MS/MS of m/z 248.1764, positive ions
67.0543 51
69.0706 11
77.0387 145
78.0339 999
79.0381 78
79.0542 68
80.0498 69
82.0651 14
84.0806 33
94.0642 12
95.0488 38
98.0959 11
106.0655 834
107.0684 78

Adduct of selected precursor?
[M+H]+
Top-ranked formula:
C14H21N3O
Annotation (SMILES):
CNC(=O)C1CCCC1NC(C)c1ccccn1
Proper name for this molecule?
N-methyl-2-{[1-(pyridin-2-yl)ethyl]amino}cyclopentane-1-carboxamide
Which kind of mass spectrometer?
Bruker timsTOF Pro 2
Collision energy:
60 eV
Collision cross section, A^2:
155.8
